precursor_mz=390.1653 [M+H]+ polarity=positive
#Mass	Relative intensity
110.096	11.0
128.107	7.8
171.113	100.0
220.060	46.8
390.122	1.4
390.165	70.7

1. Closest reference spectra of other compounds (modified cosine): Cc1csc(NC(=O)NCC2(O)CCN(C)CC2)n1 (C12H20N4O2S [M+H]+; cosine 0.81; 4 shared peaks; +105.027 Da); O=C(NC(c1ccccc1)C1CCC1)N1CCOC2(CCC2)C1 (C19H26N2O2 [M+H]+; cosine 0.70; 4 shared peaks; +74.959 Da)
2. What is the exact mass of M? 389.1573
3. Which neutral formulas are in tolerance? C11H27N5O8S (0.0 ppm), C14H30Cl2FN5S (-0.7 ppm), C20H24FN3O2S (+1.8 ppm); 48 CHNOPSFCl formulas within 5 ppm
4. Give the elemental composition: C20H24FN3O2S
5. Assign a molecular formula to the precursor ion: C20H25FN3O2S+
6. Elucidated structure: c1cc(-c2nc(C(C)(C)NC(=O)OC3CN4CCC3CC4)cs2)ccc1F
7. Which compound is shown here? Ibiglustat
8. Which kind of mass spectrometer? Orbitrap ID-X
9. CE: NCE 20%
